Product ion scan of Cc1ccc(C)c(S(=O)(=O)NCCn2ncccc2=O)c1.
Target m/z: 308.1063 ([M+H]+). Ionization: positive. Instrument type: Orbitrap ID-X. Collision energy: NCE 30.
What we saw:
strong (>30%): 123.0551
medium (5-30%): 122.0710 153.0367
weak (<5%): 105.0696 125.0417 133.0758 137.0583 308.1042
